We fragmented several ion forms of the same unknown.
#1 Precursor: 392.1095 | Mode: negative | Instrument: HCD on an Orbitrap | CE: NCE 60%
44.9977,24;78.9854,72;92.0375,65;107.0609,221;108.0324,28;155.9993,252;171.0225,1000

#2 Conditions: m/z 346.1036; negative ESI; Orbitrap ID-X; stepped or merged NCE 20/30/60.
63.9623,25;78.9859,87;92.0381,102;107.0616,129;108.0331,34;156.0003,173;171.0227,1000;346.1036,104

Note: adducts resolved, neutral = 347.1113 from 392.1095 as [M+HCOO]-, 347.1109 from 346.1036 as [M-H]-.
{"formula": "C14H19F2N3O3S", "fragments": "from the [M+HCOO]- precursor, 107.0609 C6H7N2-; 92.0375 C5H4N2-; 78.9854 CH3O2S-", "smiles": "CS(=O)(=O)c1ccnc(NC(=O)NCCC2CCC(F)(F)C2)c1"}
